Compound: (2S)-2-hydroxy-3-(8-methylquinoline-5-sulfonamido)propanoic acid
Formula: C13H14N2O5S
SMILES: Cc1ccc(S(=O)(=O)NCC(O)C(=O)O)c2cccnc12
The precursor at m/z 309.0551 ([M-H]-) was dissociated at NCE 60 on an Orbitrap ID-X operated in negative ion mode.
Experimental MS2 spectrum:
over 30% | 157.076
5 to 30% | 221.038 77.965 79.981 78.973
up to 5% | 158.061 142.066 61.970
